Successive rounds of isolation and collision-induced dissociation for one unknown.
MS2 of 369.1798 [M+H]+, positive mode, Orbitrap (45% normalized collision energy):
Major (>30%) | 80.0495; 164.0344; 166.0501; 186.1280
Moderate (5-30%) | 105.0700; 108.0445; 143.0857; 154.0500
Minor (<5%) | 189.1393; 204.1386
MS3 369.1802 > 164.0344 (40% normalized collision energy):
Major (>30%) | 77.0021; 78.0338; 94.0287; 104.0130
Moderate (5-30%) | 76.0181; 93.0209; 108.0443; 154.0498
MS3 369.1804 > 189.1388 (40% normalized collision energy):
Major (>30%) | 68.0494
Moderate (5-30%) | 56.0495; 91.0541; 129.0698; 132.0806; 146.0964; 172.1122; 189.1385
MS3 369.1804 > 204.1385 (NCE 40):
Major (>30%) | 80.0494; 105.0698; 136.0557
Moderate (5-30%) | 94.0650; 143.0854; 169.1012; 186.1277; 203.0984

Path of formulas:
C21H25N2O4+ -(C13H19NO)-> C8H6NO3+
C21H25N2O4+ -(C8H7NO3)-> C13H18NO+
formula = C21H24N2O4
smiles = COC(=O)c1cncc(C(=O)N2CCC(C(O)c3ccccc3C)CC2)c1
